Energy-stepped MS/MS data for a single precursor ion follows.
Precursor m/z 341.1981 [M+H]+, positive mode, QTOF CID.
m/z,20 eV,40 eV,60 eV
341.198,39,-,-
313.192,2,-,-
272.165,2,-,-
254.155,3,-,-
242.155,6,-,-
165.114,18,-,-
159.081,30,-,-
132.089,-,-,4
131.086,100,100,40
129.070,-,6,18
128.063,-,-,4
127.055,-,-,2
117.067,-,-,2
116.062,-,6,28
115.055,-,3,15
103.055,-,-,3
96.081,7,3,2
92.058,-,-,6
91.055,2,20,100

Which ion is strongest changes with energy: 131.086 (C10H11+) at the low end, 91.055 (C7H7+) at the high end.
Which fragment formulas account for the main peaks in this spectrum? 165.114 C8H13N4+, 159.081 C11H11O+, 131.086 C10H11+, 129.070 C10H9+, 116.062 C9H8+, 115.055 C9H7+, 91.055 C7H7+
Neutral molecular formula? C19H24N4O2
Translate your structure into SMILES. Cc1ccccc1C1(C(=O)N2CCCC(O)(Cn3ccnn3)C2)CC1
